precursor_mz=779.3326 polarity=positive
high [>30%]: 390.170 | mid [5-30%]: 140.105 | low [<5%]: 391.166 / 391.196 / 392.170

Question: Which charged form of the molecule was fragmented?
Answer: [2M+H]+
Question: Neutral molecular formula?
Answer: C19H24ClN5O2
Question: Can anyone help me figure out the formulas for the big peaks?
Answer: 140.105 C8H14NO+
Question: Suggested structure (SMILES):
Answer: Clc1cccc(-n2cc(C(=O)N3CCC(N4CCOC(C)C4)CC3)nn2)c1
Question: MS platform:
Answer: Bruker timsTOF Pro 2
Question: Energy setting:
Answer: 40 eV
Question: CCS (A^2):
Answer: 274.0
